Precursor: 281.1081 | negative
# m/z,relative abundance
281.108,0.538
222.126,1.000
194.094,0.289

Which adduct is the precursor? [M-H]-. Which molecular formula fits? C12H18N4O2S. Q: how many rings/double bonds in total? 6. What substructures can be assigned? amide, tertiary amine, morpholine. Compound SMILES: O=C(CN1CCOC(C2CCC2)C1)Nc1nncs1. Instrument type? Bruker timsTOF Pro 2. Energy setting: stepped 20/40/60 eV. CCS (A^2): 171.1.
